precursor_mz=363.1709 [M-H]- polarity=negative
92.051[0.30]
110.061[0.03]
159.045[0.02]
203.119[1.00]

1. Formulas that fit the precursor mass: C10H24F4N8S (+0.3 ppm), C22H24N2O3 (-1.4 ppm), C17H24F4N2O2 (+2.2 ppm), C14H29ClN6OS (-8.3 ppm), C18H30ClFO4 (-9.6 ppm); 60 CHNOPSFCl formulas within 10 ppm
2. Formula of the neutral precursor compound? C22H24N2O3
3. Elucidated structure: O=C(Nc1ccccc1)C1CCN(C(=O)Cc2ccc3c(c2)CCO3)CC1
4. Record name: 1-[2-(2,3-dihydro-1-benzofuran-5-yl)acetyl]-N-phenylpiperidine-4-carboxamide
5. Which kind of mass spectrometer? Bruker timsTOF Pro 2
6. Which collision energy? 40 eV
7. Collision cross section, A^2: 191.9
